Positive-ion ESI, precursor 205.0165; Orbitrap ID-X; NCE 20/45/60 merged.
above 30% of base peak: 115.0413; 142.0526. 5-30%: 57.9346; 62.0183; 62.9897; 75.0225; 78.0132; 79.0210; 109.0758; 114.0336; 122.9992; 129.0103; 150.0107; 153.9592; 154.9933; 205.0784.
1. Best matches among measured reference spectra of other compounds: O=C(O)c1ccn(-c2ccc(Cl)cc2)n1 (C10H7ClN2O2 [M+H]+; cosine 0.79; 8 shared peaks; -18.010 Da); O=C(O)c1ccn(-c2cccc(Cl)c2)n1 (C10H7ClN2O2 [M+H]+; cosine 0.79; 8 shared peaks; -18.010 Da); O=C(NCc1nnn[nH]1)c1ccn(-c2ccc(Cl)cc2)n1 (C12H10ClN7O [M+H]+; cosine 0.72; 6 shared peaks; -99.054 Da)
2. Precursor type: [M+H-H2O]+
3. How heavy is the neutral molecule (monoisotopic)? 222.0196
4. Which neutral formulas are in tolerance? C10H7ClN2O2 (+0.8 ppm), C7H11Cl2F3 (+3.6 ppm), C7H8ClFN2O3 (-4.3 ppm); 11 CHNOPSFCl formulas within 5 ppm
5. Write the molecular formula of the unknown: C10H7ClN2O2
6. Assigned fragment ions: 142.0526 C9H6N2+; 75.0225 C6H3+
7. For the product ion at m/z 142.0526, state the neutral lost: CClO
8. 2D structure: O=C(O)c1ccn(-c2ccccc2Cl)n1
